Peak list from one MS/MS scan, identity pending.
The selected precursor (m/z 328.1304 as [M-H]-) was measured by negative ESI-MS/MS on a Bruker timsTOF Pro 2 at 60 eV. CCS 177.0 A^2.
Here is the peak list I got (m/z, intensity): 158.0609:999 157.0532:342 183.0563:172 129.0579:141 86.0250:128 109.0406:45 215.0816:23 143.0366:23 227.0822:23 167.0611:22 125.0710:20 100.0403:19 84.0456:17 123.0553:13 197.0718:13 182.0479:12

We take [M-H]-, so the intact neutral weighs 328.1304 + 1.0073 = 329.1377 Da.
Elemental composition C17H19N3O4 (+0.4 ppm, RDBE 10), picked from 49 formulas within 10 ppm.
Interpretation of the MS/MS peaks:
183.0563 C11H7N2O-, loss of C6H11NO3
158.0609 C10H8NO-, loss of C7H10N2O3
157.0532 C10H7NO-, loss of C7H11N2O3
109.0406 C5H5N2O-, loss of C12H13NO3
86.0250 C3H4NO2-, loss of C14H14N2O2
Fragments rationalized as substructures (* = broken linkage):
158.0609 *c1cnc2c(C)cccc2c1O
157.0532 *c1cnc2c(C)cccc2c1O
86.0250 *OC(*)C(=O)NC
So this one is 4-(4-hydroxy-8-methylquinoline-3-carbonyl)-N-methylmorpholine-2-carboxamide, C17H19N3O4, with SMILES c1(C(=O)N2CCOC(C(=O)NC)C2)cnc2c(C)cccc2c1O.
Other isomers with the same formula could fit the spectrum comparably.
